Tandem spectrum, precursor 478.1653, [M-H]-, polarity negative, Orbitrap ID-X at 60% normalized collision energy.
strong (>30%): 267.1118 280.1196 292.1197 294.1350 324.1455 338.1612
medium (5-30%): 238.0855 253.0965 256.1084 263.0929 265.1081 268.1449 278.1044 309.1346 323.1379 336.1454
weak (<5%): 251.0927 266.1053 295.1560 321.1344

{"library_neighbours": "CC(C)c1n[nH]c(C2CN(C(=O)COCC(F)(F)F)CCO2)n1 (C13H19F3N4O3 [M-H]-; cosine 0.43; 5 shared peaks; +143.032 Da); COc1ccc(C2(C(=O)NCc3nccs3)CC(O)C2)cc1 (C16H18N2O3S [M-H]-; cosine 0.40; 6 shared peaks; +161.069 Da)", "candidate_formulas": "C25H26ClN5O3 (+0.3 ppm), C20H23F2N7O5 (-0.6 ppm), C19H36ClF2NO4S2 (-3.5 ppm), C15H33Cl2FN7O3P (-3.7 ppm); 131 CHNOPSFCl formulas within 5 ppm", "formula": "C25H26ClN5O3", "fragments": "338.1612 C18H20N5O2-; 324.1455 C17H18N5O2-; 294.1350 C16H16N5O-; 292.1197 C16H14N5O-; 280.1196 C15H14N5O-", "groups": "alcohol; aniline nitrogen; benzene ring; pyridine; morpholine; imidazole; aryl chloride", "smiles": "Cc1cc(N2CCOCC2)cc2[nH]c(-c3c(NCC(O)c4cccc(Cl)c4)cc[nH]c3=O)nc12"}
